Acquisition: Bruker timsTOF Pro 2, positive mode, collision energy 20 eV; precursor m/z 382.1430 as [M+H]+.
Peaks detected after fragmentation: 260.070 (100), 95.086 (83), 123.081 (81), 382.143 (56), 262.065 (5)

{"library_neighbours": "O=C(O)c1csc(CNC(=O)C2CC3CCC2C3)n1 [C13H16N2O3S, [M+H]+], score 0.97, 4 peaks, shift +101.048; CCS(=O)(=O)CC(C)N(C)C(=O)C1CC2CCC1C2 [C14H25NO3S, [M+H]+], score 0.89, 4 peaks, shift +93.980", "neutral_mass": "381.1358", "formula": "C17H23N3O5S", "precursor_ion": "C17H24N3O5S+", "fragments": "123.081 C8H11O+, 95.086 C7H11+", "smiles": "NC(=O)c1ccc(S(=O)(=O)N2CCN(C(=O)C3CC4CCC3C4)CC2)o1"}
